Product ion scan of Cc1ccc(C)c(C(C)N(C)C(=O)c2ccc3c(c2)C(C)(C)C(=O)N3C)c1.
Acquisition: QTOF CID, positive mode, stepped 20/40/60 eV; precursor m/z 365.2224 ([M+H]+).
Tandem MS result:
#mz,intensity %,ion
133.102,100,C10H13+
233.129,96,C13H17N2O2+
202.087,37,C12H12NO2+
105.070,16,C8H9+
176.108,12,C11H14NO+
131.085,12,C10H11+
148.113,8,C10H14N+
91.055,7,C7H7+
365.224,6,C23H29N2O2+
174.092,5,C11H12NO+
117.070,5,C9H9+
115.055,5,C9H7+
118.077,5,C9H10+
187.063,4,C11H9NO2+
159.068,4,C10H9NO+
161.084,2,C10H11NO+
CCS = 195.8
